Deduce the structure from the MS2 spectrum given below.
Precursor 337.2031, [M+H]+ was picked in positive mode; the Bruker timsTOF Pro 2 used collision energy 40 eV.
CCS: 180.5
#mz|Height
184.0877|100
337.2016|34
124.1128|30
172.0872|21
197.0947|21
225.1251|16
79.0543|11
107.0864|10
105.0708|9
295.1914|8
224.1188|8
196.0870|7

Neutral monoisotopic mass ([M+H]+): 337.2031 - 1.0073 = 336.1958 Da
Formula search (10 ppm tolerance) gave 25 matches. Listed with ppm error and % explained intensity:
C20H24N4O +2.4 ppm, 100%
C18H29N2O2P -2.5 ppm, 85%
C19H29ClN2O -3.0 ppm, 85%
C13H21FN10 +7.0 ppm, 97%
Scoring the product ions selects C20H24N4O (mass error +2.4 ppm, RDBE 11).
Explained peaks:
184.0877 C11H10N3+, loss of C9H15NO
172.0872 C10H10N3+, loss of C10H15NO
124.1128 C8H14N+, loss of C12H11N3O
107.0864 C8H11+, loss of C12H14N4O
79.0543 C6H7+, loss of C14H18N4O
Explained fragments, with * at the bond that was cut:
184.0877 *CN(*)c1ccnc(-c2ccccc2)n1
172.0872 *N(*)c1ccnc(-c2ccccc2)n1
79.0543 *c1ccccc1
In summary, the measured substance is CC(=O)N1CCCC1C1CCCN1c1ccnc(-c2ccccc2)n1, of composition C20H24N4O.
Why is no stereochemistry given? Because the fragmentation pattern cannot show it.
